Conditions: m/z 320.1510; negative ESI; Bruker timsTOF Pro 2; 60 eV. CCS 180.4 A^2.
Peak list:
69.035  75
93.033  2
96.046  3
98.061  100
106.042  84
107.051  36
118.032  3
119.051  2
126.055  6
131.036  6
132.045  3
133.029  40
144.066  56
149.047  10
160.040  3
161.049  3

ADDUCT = [M-H]-
NEUTRAL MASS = 321.1576
PRECURSOR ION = C17H22NO5-
FRAGMENTS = 144.066 C6H10NO3-, 133.029 C8H5O2-, 106.042 C7H6O-, 98.061 C5H8NO-, 69.035 C4H5O-
FORMULA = C17H23NO5
RDBE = 7
GROUPS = carboxylic acid; amide; alcohol; benzene ring; piperidine
SMILES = CC(C)Oc1ccccc1CC(=O)N1CCC(O)(C(=O)O)CC1
